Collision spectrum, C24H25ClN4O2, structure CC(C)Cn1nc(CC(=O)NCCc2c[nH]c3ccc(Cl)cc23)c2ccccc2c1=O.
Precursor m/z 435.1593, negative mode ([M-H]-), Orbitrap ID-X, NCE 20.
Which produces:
# High [> 30 %]
193.0522, 215.1173, 219.0314, 435.1570
# Mid [5–30 %]
41.9979 [CNO-], 241.0966
